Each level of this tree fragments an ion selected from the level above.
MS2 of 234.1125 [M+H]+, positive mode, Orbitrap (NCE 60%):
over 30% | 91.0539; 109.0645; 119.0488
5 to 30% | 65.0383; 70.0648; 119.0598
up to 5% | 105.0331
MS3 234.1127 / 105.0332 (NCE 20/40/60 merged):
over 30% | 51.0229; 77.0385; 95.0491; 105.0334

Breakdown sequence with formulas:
C13H16NO3+, minus C6H11NO2 gives C7H5O+
formula: C13H15NO3
smiles: C1CCC1(NC(=O)c1cccc(C)c1)C(=O)O
